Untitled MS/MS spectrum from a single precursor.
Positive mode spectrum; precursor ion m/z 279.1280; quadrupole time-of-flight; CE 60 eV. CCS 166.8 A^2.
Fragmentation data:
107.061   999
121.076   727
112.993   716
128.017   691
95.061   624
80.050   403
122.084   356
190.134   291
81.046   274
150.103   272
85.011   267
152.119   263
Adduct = [M+H]+
Formula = C13H18N4OS
Rdbe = 7
Groups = methoxy, aniline nitrogen, pyrimidine
Smiles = c1cnc(C(C)C)nc1N(C)Cc1cc(OC)ns1
